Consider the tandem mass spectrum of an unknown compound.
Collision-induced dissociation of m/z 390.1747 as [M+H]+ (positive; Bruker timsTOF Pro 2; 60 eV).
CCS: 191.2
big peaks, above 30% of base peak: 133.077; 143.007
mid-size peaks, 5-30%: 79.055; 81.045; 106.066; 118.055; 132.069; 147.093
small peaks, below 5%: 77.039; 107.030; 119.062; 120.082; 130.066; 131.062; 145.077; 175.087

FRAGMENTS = 143.007 C7H5ClF+
FORMULA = C21H25ClFN3O
SMILES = CC(C)n1nccc1C12CCC(C1)C2C(=O)N(C)Cc1ccc(F)cc1Cl
